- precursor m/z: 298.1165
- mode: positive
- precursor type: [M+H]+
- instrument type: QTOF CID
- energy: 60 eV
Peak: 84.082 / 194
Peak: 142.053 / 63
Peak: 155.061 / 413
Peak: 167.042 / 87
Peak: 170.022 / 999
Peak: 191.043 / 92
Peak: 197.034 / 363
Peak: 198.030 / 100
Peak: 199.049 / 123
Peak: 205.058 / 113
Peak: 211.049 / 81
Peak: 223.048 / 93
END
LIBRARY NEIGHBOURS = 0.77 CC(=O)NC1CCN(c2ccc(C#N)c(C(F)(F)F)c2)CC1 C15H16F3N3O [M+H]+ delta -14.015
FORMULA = C14H14F3N3O
NAME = 4-[(2-oxoazepan-3-yl)amino]-2-(trifluoromethyl)benzonitrile
SMILES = N#Cc1ccc(NC2CCCCNC2=O)cc1C(F)(F)F
